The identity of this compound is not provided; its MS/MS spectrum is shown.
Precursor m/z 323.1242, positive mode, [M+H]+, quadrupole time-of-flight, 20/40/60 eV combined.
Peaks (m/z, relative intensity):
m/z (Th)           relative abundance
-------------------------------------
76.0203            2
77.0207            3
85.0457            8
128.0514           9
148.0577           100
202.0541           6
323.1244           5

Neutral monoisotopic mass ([M+H]+): 323.1242 - 1.0073 = 322.1169 Da
60 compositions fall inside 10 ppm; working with C13H20F2N2O3S (+2.0 ppm; RDBE 4).
Interpreting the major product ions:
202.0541 C8H12NO3S+, loss of C5H9F2N
148.0577 C6H8F2NO+, loss of C7H13NO2S
85.0457 C5H6F+, loss of C8H15FN2O3S
77.0207 C3H3F2+, loss of C10H18N2O3S
These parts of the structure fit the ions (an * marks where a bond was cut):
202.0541 *C(=O)N(C1CC1)C1CCS(=O)(=O)C1
148.0577 *C(=O)N1CCC(F)(F)CC1
Solution: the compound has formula C13H20F2N2O3S and SMILES O=C(N1CCC(F)(F)CC1)N(C1CC1)C1CCS(=O)(=O)C1.
